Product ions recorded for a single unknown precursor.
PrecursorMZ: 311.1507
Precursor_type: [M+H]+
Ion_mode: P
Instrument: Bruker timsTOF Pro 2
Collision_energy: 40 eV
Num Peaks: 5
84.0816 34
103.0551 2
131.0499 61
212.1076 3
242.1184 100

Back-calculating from [M+H]+, 311.1507 - 1.0073 yields a neutral mass of 310.1434 Da.
Mass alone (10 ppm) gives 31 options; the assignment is C17H18N4O2, error +1.4 ppm, RDBE 11.
Key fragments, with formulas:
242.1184 C15H16NO2+, loss of C2H3N3
212.1076 C14H14NO+, loss of C3H5N3O
131.0499 C9H7O+, loss of C8H12N4O
84.0816 C5H10N+, loss of C12H9N3O2
Fragment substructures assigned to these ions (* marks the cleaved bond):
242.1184 *CC1CCCN1C(=O)Cc1coc2ccccc12
131.0499 *Cc1coc2ccccc12
84.0816 *CC1CCCN1*
So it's O=C(Cc1coc2ccccc12)N1CCCC1Cn1cncn1, which fits C17H18N4O2.
